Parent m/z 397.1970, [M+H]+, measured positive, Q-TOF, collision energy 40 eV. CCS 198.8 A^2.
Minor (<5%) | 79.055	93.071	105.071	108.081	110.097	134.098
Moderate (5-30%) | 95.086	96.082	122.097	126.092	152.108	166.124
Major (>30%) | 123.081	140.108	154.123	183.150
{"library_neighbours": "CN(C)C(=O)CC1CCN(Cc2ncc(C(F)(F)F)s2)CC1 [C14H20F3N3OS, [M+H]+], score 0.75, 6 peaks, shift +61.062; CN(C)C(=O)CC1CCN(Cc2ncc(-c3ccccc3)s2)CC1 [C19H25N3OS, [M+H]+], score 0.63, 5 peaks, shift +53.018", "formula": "C18H23F3N6O", "fragments": "183.150 C10H19N2O+, 166.124 C10H16NO+, 154.123 C9H16NO+, 140.108 C8H14NO+, 123.081 C8H11O+", "groups": "primary amine; tertiary amine; benzene ring; pyrrolidine; trifluoromethyl", "smiles": "NCC1CN(Cc2nnnn2-c2ccc(C(F)(F)F)cc2)CC12CCOCC2"}
